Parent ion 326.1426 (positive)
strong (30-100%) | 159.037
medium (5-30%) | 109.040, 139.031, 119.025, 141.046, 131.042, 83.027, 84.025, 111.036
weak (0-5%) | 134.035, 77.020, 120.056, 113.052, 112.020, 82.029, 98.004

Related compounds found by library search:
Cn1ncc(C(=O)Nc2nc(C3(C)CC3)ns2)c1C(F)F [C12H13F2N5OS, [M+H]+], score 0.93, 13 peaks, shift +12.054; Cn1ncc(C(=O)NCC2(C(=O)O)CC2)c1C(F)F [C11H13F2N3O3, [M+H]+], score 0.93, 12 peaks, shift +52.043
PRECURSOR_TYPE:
[M+H]+
Mass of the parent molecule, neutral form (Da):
325.1350
Which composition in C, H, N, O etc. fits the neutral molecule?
C14H17F2N5O2
If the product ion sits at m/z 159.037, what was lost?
C8H13N3O
Structural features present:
amide, piperidine, pyrazole
Putative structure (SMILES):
Cc1noc(C2CCN(C(=O)c3cnn(C)c3C(F)F)CC2)n1
Instrument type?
Bruker timsTOF Pro 2
Energy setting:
60 eV
Collision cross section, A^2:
173.6
